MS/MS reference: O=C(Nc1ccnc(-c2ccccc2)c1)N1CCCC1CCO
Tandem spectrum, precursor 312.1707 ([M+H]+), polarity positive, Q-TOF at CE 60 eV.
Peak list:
> 30 %: [119.0245 [C6H3N2O+] / 197.0719 [C12H9N2O+]]
5–30 %: [70.0653 [C4H8N+] / 81.0702 [C6H9+] / 91.0292 [C5H3N2+] / 115.0548 / 154.0656 [C11H8N+] / 171.0924 [C11H11N2+]]
≤ 5 %: [79.0543 [C6H7+] / 127.0551 / 169.0765 [C11H9N2+] / 179.0613 [C12H7N2+]]
